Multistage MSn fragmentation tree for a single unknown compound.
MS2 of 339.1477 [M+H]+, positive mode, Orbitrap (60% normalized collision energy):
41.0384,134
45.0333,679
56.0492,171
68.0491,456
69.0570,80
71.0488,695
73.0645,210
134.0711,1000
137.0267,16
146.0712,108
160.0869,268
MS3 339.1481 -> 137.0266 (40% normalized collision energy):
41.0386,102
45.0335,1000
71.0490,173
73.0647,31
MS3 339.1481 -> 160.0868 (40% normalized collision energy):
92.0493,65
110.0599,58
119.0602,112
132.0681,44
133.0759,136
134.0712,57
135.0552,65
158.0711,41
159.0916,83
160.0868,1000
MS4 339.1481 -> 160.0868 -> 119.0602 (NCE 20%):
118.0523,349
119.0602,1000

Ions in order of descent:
C15H23N4O3S+ -(C11H14N4)-> C4H9O3S+
C15H23N4O3S+ -(C6H13NO3S)-> C9H10N3+ -(C2H3N)-> C7H7N2+
- Molecular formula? C15H22N4O3S
- Assigned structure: COCCCS(=O)(=O)N1CCN(c2nccc(C)c2C#N)CC1
